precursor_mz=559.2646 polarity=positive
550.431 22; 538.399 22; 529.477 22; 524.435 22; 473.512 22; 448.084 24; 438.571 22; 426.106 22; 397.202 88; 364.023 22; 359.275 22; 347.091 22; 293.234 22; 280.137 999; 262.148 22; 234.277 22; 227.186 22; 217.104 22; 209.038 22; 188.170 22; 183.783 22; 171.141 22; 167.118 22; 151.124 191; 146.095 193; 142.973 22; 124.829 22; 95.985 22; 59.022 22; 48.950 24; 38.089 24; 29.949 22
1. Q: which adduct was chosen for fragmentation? [2M+H]+
2. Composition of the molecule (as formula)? C15H21NO2S
3. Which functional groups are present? amide; phenol; thioether; benzene ring
4. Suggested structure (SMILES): Oc1ccc(C)cc1C(=O)N1CCSC(C)(C)CC1
5. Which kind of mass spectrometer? Bruker timsTOF Pro 2
6. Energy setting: 20/40/60 eV combined
7. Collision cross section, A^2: 220.2
